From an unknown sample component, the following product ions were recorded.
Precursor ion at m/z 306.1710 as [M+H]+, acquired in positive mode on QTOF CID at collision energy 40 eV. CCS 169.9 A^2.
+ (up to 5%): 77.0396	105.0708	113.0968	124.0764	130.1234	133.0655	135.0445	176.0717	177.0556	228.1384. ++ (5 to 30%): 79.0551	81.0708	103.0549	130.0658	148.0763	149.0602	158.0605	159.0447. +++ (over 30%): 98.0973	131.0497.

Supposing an [M+H]+ ion, M works out to 306.1710 - 1.0073 = 305.1637 Da.
Only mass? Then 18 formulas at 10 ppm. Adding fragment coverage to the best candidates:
C18H19N5 -1.1 ppm, 39%
C17H23NO4 +3.3 ppm, 99%
C15H20FN5O -4.8 ppm, 81%
C17H24ClN3 -7.1 ppm, 43%
Annotation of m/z 176.0717 as C10H10NO2+ requires C17H23NO4; C15H20FN5O cannot supply it.
Formula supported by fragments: C17H23NO4, +3.3 ppm, RDBE 7.
Fragment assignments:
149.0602 C9H9O2+, loss of C8H15NO2
131.0497 C9H7O+, loss of C8H17NO3
103.0549 C8H7+, loss of C9H17NO4
98.0973 C6H12N+, loss of C11H12O4
81.0708 C6H9+, loss of C11H15NO4
Fragmentation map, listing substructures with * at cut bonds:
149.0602 *CCc1ccccc1C(=O)O
103.0549 *CCc1ccccc1*
98.0973 *NC1CCCCC1*
81.0708 *C1CCCCC1*
In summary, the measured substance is COC1CCCCC1NC(=O)CCc1ccccc1C(=O)O, of composition C17H23NO4.
